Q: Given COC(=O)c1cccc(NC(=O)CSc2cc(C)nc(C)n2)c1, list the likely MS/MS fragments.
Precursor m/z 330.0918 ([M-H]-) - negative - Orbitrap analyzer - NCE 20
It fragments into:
122.0719 (3), 123.0554 (5), 139.0327 (14, C6H7N2S-), 153.0483 (24, C7H9N2S-), 167.0164 (12), 179.0267 (2), 207.0110 (14, C10H7O3S-), 256.1080 (100), 330.0907 (23, C16H16N3O3S-)
